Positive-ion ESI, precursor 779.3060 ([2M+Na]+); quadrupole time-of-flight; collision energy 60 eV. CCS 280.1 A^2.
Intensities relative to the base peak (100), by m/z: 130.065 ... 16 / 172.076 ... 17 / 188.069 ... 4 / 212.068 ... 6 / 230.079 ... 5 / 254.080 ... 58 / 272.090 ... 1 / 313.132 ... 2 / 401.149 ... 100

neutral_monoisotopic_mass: 378.1580. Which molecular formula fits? C22H22N2O4. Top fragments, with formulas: 254.080 C13H13NNaO3+; 230.079 C11H13NNaO3+; 212.068 C11H11NNaO2+; 188.069 C9H11NNaO2+; 172.076 C11H10NO+; 130.065 C9H8N+. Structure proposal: CC(=O)N1C=Cc2ccccc2C1CC(=O)NC(Cc1ccccc1)C(=O)O.
